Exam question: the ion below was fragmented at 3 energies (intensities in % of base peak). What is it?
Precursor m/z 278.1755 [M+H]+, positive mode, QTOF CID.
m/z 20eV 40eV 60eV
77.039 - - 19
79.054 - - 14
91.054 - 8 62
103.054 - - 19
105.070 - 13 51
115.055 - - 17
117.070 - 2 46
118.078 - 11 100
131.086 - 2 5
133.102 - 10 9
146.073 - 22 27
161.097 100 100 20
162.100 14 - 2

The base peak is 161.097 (C11H13O+) when the collision energy is low and 118.078 (C9H10+) when it is high.
1. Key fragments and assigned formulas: 161.097 C11H13O+, 146.073 C10H10O+, 118.078 C9H10+, 117.070 C9H9+, 115.055 C9H7+, 79.054 C6H7+, 77.039 C6H5+
2. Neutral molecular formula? C16H23NO3
3. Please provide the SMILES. CC(C)C(NC(=O)c1ccc(C(C)(C)C)cc1)C(=O)O
